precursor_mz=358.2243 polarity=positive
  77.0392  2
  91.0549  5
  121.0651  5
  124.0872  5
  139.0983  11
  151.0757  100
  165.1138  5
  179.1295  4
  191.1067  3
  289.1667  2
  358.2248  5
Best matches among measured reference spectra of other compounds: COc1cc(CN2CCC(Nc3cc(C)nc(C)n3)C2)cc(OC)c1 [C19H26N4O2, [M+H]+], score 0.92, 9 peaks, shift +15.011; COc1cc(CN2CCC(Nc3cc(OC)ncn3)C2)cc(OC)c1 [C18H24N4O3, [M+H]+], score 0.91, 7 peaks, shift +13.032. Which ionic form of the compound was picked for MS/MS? [M+H]+. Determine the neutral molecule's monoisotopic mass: 357.2165. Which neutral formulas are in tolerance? C19H27N5O2 (+1.5 ppm), C17H32N3O3P (-3.1 ppm), C18H31NO6 (+5.3 ppm), C13H32ClN5O4 (+7.7 ppm); 30 CHNOPSFCl formulas within 10 ppm. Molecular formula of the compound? C19H27N5O2. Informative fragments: 91.0549 = benzyl/tropylium; 77.0392 = phenyl. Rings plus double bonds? 9. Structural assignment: COc1cc(CN2CCC(Nc3ccnc(N(C)C)n3)C2)cc(OC)c1. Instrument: Bruker timsTOF Pro 2. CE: 40 eV. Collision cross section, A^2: 194.0.
